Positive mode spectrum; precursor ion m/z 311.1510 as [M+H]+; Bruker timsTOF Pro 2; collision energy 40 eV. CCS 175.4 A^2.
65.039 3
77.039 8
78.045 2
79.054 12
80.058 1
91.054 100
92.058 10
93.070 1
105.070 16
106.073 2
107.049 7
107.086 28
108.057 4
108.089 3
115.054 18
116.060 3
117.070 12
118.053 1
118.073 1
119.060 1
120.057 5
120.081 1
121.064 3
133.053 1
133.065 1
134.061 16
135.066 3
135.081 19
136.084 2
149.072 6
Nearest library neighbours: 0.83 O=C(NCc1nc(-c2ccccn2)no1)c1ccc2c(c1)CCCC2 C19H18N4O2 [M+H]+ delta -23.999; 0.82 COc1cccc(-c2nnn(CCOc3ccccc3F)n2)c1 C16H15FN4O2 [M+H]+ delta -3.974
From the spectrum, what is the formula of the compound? C17H18N4O2
Fragment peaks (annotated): 135.081 C9H11O+, 117.070 C9H9+, 115.054 C9H7+, 107.086 C8H11+, 105.070 C8H9+, 91.054 C7H7+, 79.054 C6H7+, 77.039 C6H5+
Predicted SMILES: COc1cccc(-c2nnn(CCOc3ccc(C)cc3)n2)c1
Which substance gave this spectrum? 5-(3-methoxyphenyl)-2-[2-(4-methylphenoxy)ethyl]-2H-1,2,3,4-tetrazole
